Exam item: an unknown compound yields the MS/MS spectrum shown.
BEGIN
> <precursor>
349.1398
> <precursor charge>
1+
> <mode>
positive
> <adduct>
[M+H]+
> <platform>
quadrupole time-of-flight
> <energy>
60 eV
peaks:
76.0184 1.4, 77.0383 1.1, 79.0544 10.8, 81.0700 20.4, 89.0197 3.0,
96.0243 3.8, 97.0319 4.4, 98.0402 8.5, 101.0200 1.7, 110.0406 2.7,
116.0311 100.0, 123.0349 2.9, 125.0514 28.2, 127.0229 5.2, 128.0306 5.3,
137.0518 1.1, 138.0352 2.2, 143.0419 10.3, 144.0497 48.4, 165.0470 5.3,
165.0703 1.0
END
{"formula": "C15H22F2N2O3S", "smiles": "CCCS(=O)(=O)Nc1cc(NC(=O)CCC(C)C)c(F)cc1F"}
